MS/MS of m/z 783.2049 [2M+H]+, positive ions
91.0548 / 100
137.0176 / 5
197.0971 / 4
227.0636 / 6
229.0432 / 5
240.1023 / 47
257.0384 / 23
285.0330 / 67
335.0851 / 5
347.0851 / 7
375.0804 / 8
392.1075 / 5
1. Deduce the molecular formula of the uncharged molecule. C21H17N3O3S
2. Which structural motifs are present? amide, benzene ring, thiophene
3. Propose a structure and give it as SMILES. O=C(NCc1ccccc1)c1cccc(OCc2nc(-c3ccsc3)no2)c1
4. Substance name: N-benzyl-3-{[3-(thiophen-3-yl)-1,2,4-oxadiazol-5-yl]methoxy}benzamide
5. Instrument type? Bruker timsTOF Pro 2
6. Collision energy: 60 eV
7. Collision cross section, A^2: 266.5
